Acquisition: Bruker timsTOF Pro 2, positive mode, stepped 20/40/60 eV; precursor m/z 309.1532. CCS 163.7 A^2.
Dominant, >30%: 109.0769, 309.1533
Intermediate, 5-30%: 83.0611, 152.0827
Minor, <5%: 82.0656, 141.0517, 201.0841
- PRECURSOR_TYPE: [M+H]+
- Neutral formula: C15H18F2N4O
- Suggested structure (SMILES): CC(NC(=O)NCCc1ccc(F)cc1F)c1cnn(C)c1
- What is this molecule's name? 1-[2-(2,4-difluorophenyl)ethyl]-3-[1-(1-methyl-1H-pyrazol-4-yl)ethyl]urea
